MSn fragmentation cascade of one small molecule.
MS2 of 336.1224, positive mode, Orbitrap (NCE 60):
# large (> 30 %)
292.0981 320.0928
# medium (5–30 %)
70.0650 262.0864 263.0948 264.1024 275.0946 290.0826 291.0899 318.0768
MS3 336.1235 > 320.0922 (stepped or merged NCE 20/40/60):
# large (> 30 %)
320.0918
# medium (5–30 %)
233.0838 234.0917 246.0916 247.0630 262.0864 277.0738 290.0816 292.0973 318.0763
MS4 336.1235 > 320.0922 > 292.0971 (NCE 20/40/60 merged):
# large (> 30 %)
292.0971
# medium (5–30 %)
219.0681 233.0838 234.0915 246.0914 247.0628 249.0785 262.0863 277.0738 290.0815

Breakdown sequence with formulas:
C20H18NO4+ -(CH4)-> C19H14NO4+ -(CO)-> C18H14NO3+
Q: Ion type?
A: [M]+
Q: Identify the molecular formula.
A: C20H18NO4+
Q: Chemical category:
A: Alkaloids and derivatives > Protoberberine alkaloids and derivatives
Q: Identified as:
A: Epiberberine
Q: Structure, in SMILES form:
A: COc1cc2c(cc1OC)-c1cc3ccc4c(c3c[n+]1CC2)OCO4
Q: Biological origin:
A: Coptis chinensis, Corydalis yanhusuo, Coptis japonica, among others
